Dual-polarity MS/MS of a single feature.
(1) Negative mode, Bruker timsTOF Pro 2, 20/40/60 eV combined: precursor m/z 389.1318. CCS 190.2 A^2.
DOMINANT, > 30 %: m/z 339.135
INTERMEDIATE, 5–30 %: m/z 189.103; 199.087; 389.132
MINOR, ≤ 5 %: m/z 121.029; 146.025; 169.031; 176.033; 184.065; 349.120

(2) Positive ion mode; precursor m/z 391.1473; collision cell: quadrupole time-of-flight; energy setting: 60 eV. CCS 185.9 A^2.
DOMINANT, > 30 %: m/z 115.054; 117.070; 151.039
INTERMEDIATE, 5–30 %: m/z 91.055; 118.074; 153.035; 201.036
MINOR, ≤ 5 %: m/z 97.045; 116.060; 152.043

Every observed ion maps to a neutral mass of 390.1391 from 389.1318 as [M-H]-; 390.1400 from 391.1473 as [M+H]+.
formula: C20H20F2N2O4
fragments: from the [M-H]- precursor, 339.135 C19H19N2O4-, 199.087 C12H11N2O-, 189.103 C11H13N2O-, 146.025 C8H4NO2-
smiles: CN(C(=O)NCc1cc2c(cc1OC(F)F)OCO2)C1CCc2ccccc21
